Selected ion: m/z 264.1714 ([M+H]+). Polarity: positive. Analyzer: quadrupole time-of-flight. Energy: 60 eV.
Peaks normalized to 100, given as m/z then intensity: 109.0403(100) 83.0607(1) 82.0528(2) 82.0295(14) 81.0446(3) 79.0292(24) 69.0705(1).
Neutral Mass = 263.1634
Formula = C14H21N3O2
Rdbe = 6
Groups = amide, methoxy
Smiles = COc1cncc(C(=O)NC2C(C)CCCC2C)n1
